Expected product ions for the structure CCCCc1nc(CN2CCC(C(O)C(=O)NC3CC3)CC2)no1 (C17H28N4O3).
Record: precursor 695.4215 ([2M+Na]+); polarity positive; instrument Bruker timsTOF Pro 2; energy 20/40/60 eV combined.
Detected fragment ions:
- Dominant (above 30% of base peak): 211.145 / 359.205 [C17H28N4NaO3+]
- Intermediate (5-30%): 124.077 [C7H10NO+] / 126.093 [C7H12NO+] / 168.103 [C9H14NO2+] / 213.150
CCS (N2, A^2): 257.9
